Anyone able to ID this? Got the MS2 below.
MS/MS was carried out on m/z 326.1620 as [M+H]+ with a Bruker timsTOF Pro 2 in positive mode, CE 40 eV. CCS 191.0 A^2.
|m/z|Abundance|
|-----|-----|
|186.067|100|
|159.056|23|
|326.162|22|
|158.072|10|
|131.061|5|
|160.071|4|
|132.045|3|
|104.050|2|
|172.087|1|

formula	C17H19N5O2
smiles	Cc1cc(-n2cncn2)ccc1C(=O)N1CCCC2C(=O)NCC21
name	(4aR,7aS)-1-[2-methyl-4-(1H-1,2,4-triazol-1-yl)benzoyl]-octahydro-1H-pyrrolo[3,4-b]pyridin-5-one
